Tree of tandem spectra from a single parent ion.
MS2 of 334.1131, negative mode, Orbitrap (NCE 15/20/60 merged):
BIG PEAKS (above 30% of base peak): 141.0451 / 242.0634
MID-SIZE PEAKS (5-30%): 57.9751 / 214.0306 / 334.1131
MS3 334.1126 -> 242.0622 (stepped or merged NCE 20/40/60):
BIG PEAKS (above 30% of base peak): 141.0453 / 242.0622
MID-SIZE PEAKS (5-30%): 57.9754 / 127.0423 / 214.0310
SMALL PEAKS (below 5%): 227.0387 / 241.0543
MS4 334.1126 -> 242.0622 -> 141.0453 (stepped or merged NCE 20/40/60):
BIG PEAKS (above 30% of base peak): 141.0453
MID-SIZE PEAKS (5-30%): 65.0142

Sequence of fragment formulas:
C18H16N5S- -(C6H6N)-> C12H10N4S-
Q: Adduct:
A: [M-H]-
Q: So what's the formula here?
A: C18H17N5S
Q: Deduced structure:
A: CCn1c(SCc2cccnc2)nnc1-c1c[nH]c2ccccc12
